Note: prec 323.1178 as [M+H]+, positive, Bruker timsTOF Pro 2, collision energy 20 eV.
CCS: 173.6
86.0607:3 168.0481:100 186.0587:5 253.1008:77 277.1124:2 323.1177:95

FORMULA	C14H18N4O3S
SMILES	CC(C)(C)c1nc(C(=O)N2CCOCC2c2ncon2)cs1
NAME	4-(2-tert-butyl-1,3-thiazole-4-carbonyl)-3-(1,2,4-oxadiazol-3-yl)morpholine
